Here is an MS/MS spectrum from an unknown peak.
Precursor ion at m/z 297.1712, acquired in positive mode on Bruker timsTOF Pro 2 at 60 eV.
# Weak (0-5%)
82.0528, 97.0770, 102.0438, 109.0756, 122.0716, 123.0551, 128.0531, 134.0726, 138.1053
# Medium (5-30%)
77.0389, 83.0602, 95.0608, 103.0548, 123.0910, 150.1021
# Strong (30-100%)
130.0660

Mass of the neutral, [M+H]+ basis: 297.1712 - 1.0073 = 296.1639 Da
Of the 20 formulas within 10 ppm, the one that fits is C17H20N4O (+0.7 ppm, RDBE 10).
Identify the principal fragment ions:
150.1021 C8H12N3+, loss of C9H9NO
130.0660 C9H8N+, loss of C8H13N3O
123.0910 C7H11N2+, loss of C10H10N2O
123.0551 C6H7N2O+, loss of C11H14N2
95.0608 C5H7N2+, loss of C12H14N2O
83.0602 C4H7N2+, loss of C13H14N2O
77.0389 C6H5+, loss of C11H16N4O; phenyl
Fragment-to-structure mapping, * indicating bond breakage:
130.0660 *Cc1cccc2cc[nH]c12
123.0551 *COC(*)c1nccn1C
95.0608 *C(*)c1nccn1C
83.0602 *c1nccn1C
The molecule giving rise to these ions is Cn1ccnc1C1OCCC1NCc1cccc2cc[nH]c12 (C17H20N4O).
